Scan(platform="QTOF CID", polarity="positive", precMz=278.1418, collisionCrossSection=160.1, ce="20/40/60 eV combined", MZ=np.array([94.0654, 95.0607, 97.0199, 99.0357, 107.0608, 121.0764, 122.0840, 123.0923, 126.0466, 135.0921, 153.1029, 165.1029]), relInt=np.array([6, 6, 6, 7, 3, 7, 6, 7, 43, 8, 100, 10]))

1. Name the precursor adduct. [M+H]+
2. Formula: C13H16FN5O
3. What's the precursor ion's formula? C13H17FN5O+
4. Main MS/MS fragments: 165.1029 C9H13N2O+; 153.1029 C8H13N2O+; 126.0466 C5H5FN3+
5. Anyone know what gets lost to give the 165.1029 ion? C4H4FN3
6. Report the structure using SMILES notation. Cn1cc(C2OCCC2CNc2ncc(F)cn2)cn1
